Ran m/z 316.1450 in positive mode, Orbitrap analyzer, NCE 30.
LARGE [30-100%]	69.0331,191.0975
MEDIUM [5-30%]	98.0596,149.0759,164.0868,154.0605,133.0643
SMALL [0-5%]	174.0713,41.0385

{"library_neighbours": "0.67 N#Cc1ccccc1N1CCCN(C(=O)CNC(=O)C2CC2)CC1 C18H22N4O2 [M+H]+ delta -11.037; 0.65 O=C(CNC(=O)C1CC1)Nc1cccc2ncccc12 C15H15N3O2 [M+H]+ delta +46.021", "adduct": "[M+H]+", "candidate_formulas": "C10H26N3O4PS (-1.4 ppm), C17H18FN3O2 (-1.8 ppm), C12H18F5N3O (+2.3 ppm); 20 CHNOPSFCl formulas within 5 ppm", "formula": "C17H18FN3O2", "fragments": "191.0975 C11H12FN2+; 154.0605 C6H8N3O2+; 149.0759 C10H10F+; 98.0596 C5H8NO+; 69.0331 C4H5O+", "smiles": "Cc1ccc(F)cc1C1(c2noc(CNC(=O)C3CC3)n2)CC1"}
